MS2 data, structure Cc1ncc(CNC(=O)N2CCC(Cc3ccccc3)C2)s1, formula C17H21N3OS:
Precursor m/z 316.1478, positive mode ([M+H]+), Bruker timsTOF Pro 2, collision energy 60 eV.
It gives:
+++ (above 30% of base peak):
91.054 [C7H7+] 113.030 [C5H7NS+] 155.028 [C6H7N2OS+]
++ (5-30%):
70.995 72.002 100.022 [C4H6NS+] 105.070 [C8H9+] 112.022 [C5H6NS+] 115.055 [C9H7+] 117.070 [C9H9+] 128.062 [C10H8+] 130.078 [C10H10+]
Ion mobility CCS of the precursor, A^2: 183.1
